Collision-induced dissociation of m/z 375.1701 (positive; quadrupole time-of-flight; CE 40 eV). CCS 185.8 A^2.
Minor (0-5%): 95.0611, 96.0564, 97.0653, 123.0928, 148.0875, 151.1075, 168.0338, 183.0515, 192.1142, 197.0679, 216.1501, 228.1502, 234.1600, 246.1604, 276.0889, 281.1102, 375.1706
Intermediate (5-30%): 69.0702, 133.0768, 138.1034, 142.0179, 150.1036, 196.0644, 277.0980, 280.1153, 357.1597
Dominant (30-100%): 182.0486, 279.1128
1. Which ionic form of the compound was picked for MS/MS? [M+H]+
2. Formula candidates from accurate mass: C15H32ClFN2OS2 (-0.1 ppm), C20H26ClF3O (+1.1 ppm), C18H23ClN6O (+1.7 ppm), C10H27ClN8O3S (+3.4 ppm); 91 CHNOPSFCl formulas within 10 ppm
3. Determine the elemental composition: C18H23ClN6O
4. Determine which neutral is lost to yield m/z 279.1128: C6H8O
5. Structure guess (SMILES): C1CC(c2n[nH]cc2NC(=O)C2CCCC2)CN(c2ncc(Cl)cn2)C1
6. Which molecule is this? N-{3-[1-(5-chloropyrimidin-2-yl)piperidin-3-yl]-1H-pyrazol-4-yl}cyclopentanecarboxamide
